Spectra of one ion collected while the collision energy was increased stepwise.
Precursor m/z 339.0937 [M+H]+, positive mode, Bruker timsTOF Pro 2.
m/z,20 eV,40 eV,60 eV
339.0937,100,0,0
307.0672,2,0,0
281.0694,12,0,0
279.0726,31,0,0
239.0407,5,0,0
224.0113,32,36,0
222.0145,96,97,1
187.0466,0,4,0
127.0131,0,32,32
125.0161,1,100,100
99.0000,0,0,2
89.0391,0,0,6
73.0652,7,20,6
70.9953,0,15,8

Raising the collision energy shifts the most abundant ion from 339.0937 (C16H20ClN2O2S+) to 125.0161 (C5H5N2S+).
What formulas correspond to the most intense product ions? 279.0726 C14H16ClN2S+, 222.0145 C11H9ClNS+, 125.0161 C5H5N2S+, 73.0652 C4H9O+
Give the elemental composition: C16H19ClN2O2S
SMILES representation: CCC(OC)C(=O)NCc1csc(Cc2ccc(Cl)cc2)n1
